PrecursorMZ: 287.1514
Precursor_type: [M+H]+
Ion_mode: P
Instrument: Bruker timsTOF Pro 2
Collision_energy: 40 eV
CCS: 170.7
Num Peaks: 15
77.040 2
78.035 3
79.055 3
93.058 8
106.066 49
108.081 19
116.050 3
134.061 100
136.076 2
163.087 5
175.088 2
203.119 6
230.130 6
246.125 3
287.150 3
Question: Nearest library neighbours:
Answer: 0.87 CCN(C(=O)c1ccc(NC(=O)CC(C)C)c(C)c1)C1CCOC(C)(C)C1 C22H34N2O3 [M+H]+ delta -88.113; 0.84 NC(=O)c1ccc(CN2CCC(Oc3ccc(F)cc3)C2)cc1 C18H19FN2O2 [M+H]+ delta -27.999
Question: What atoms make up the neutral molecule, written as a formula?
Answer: C15H18N4O2
Question: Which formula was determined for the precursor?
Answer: C15H19N4O2+
Question: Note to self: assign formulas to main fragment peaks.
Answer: 134.061 C8H8NO+; 108.081 C7H10N+; 106.066 C7H8N+
Question: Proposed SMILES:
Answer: C(C)c1cnccc1C(=O)N1CCC(c2nc(C)no2)C1
